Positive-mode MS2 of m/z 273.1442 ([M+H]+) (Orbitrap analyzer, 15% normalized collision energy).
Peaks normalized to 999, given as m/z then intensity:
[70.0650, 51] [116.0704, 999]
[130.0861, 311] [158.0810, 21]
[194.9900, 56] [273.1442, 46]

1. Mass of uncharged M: 272.1372
2. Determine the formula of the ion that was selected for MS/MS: C12H21N2O5+
3. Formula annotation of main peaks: 130.0861 C6H12NO2+; 116.0704 C5H10NO2+; 70.0650 C4H8N+
4. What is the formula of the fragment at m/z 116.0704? C5H10NO2+
5. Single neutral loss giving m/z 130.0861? C6H9NO3
6. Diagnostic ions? 70.0650 = pyrrolinium (proline/pyrrolidine immonium)
7. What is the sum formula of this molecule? C12H20N2O5
8. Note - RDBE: 4
9. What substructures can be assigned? carboxylic acid; amide; methoxy; carbamate; pyrrolidine
10. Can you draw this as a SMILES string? COC(=O)NC(C(=O)N1CCCC1C(=O)O)C(C)C
